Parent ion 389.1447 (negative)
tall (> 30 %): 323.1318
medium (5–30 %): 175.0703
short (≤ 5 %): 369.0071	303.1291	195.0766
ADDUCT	[M+HCOO]-
CANDIDATE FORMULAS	C15H19F3N4O2 (+1.4 ppm), C14H30Cl2N2OS (+2.6 ppm), C17H28O3S2 (-4.3 ppm), C20H24O3S (+5.5 ppm); 66 CHNOPSFCl formulas within 10 ppm
FORMULA	C15H19F3N4O2
PRECURSOR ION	C16H20F3N4O4-
SMILES	CC(NC(=O)N1CCN(C(=O)CC(F)(F)F)CC1)c1ccccn1
INSTRUMENT	Bruker timsTOF Pro 2
COLLISION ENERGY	20 eV
CCS	200.6
